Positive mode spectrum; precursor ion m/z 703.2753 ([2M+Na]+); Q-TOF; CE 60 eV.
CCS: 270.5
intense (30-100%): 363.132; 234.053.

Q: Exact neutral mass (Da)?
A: 340.1423
Q: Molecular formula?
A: C19H20N2O4
Q: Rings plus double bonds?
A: 11
Q: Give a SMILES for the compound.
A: Cc1[nH]c(=O)c(C(=O)N2CCCC(C(=O)O)C2)cc1-c1ccccc1
